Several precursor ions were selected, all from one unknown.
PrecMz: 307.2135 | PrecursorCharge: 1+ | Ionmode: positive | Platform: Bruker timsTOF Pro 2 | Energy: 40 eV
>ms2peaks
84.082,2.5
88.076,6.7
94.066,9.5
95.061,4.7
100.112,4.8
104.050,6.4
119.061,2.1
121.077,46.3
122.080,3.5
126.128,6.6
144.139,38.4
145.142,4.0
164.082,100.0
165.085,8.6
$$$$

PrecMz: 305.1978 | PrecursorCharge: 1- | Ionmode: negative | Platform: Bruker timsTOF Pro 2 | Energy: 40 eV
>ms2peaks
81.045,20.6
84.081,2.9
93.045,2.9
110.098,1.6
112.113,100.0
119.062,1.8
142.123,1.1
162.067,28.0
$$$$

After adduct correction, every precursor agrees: 306.2062 from 307.2135 as [M+H]+, 306.2051 from 305.1978 as [M-H]-.
Provide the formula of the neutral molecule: C16H26N4O2. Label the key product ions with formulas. from the [M+H]+ precursor, 164.082 C8H10N3O+; 144.139 C8H18NO+; 121.077 C7H9N2+; 94.066 C6H8N+; 88.076 C4H10NO+. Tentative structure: CC(C)C1CN(C(=O)NC2CCc3[nH]cnc3C2)CCCO1.
